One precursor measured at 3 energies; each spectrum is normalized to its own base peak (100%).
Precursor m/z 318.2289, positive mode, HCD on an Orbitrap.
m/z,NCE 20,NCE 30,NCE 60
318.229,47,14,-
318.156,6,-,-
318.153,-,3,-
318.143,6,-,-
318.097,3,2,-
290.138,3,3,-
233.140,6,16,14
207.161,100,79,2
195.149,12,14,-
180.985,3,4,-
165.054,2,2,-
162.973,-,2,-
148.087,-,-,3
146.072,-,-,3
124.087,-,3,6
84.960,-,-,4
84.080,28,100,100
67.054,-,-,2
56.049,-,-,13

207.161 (C11H19N4+) is most intense at low collision energy but is overtaken by 84.080 (C5H10N+) at high collision energy.
{"adduct": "[M+H]+", "formula": "C17H27N5O", "smiles": "C1CCCC1NC(=O)N1CCCC(N(C)c2ncc(C)cn2)C1", "name": "N-cyclopentyl-3-[methyl(5-methylpyrimidin-2-yl)amino]piperidine-1-carboxamide"}
